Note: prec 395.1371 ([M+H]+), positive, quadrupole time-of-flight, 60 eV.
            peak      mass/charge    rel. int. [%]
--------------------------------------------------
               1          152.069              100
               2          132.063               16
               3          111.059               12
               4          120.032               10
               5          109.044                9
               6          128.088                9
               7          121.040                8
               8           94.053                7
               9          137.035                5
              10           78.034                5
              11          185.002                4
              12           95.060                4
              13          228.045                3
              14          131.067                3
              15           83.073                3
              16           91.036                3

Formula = C15H21F3N4O3S
Smiles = CN(C)S(=O)(=O)c1ccc(NC(=O)N2CCC(C(F)(F)F)C2(C)C)nc1
